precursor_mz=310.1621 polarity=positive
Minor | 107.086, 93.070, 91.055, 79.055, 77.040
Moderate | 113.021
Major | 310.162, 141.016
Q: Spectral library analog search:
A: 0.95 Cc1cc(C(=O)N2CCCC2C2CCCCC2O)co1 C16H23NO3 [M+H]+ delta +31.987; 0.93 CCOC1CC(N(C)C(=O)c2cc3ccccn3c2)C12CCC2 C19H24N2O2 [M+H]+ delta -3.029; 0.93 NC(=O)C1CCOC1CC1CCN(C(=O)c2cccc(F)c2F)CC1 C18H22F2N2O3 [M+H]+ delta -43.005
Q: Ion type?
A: [M+H]+
Q: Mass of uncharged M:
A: 309.1540
Q: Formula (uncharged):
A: C17H21F2NO2
Q: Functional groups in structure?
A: amide, alcohol, benzene ring, piperidine, aryl fluoride
Q: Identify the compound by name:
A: 3-(3,4-difluorobenzoyl)-3-azaspiro[5.5]undecan-9-ol
Q: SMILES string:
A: O=C(c1ccc(F)c(F)c1)N1CCC2(CCC(O)CC2)CC1
Q: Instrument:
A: Bruker timsTOF Pro 2
Q: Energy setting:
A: 20/40/60 eV combined
Q: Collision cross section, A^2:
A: 174.2
